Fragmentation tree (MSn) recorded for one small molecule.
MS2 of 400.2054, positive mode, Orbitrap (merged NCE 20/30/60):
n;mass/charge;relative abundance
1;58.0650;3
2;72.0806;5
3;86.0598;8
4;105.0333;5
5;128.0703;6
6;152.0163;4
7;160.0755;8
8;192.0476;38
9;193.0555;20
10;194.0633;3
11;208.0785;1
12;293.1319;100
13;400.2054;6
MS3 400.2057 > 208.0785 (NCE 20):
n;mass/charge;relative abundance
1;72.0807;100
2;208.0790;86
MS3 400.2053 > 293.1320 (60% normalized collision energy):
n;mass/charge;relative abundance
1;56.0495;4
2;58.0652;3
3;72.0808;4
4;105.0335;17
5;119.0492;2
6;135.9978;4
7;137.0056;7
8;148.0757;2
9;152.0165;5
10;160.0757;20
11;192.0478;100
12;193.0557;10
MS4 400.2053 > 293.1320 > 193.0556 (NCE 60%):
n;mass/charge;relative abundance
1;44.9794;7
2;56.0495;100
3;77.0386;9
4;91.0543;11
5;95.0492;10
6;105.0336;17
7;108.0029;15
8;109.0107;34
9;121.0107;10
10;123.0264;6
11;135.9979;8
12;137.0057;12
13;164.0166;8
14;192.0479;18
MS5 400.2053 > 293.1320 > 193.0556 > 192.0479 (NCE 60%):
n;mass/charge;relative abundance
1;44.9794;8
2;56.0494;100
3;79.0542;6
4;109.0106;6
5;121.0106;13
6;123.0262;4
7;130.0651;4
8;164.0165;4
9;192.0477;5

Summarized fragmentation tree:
C22H30N3O2S+ -(C11H16N2O)-> C11H14NOS+
C22H30N3O2S+ -(C7H9N)-> C15H21N2O2S+ -(C5H10NO)-> C10H11NOS+ -(H)-> C10H10NOS+
ADDUCT	[M+H]+
FORMULA	C22H29N3O2S
SMILES	CC(C)NC(=O)CSc1ccccc1C(=O)N(C)CCN(C)c1ccccc1
